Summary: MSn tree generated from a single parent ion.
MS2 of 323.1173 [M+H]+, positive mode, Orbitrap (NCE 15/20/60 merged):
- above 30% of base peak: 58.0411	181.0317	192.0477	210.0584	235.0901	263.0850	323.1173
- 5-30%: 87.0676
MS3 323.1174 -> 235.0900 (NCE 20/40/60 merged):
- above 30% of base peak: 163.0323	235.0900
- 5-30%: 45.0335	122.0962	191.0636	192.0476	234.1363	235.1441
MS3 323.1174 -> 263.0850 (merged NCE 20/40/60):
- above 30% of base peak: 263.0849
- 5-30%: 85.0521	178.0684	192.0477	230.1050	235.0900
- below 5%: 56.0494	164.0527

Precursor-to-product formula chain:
C14H19N4O3S+ -(CH4N2O)-> C13H15N2O2S+
- Write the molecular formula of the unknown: C14H18N4O3S
- Annotation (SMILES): COCCNC(=O)Cn1nnc2sc3c(c2c1=O)CCCC3
